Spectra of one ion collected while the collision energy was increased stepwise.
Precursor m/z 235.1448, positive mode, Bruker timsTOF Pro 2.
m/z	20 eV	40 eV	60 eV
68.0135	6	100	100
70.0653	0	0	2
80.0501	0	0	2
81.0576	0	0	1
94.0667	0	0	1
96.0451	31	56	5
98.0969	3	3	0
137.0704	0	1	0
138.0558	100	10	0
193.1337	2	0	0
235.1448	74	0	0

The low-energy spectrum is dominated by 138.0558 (C7H8NO2+), the high-energy spectrum by 68.0135 (C3H2NO+).
adduct: [M+H-H2O]+
formula: C13H20N2O3
smiles: CCc1noc(C)c1C(=O)N(C)CC1(CO)CC1
